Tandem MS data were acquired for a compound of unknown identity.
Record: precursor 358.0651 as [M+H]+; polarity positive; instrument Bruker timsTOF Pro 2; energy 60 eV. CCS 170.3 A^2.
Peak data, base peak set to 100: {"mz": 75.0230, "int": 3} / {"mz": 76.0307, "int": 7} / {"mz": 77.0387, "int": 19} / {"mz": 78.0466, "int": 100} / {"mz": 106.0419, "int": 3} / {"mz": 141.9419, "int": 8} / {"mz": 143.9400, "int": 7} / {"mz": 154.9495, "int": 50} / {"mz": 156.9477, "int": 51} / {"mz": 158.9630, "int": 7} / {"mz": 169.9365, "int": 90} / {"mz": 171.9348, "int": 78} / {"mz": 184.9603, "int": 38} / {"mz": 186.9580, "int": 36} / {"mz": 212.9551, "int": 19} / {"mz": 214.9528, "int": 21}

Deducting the [M+H]+ adduct from the precursor gives 358.0651 - 1.0073 = 357.0578 Da.
The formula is C15H20BrNO4 (+0.7 ppm, RDBE 6).
Product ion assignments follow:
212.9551 C8H6BrO2+, loss of C7H15NO2
184.9603 C7H6BrO+, loss of C8H15NO3
169.9365 C6H3BrO+, loss of C9H18NO3
154.9495 C6H4Br+, loss of C9H17NO4
78.0466 C6H6+, loss of C9H15BrNO4
It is methyl 2-[(2-bromo-5-methoxyphenyl)formamido]-2-methylpentanoate, C15H20BrNO4; SMILES string CCCC(C)(NC(=O)c1cc(OC)ccc1Br)C(=O)OC.
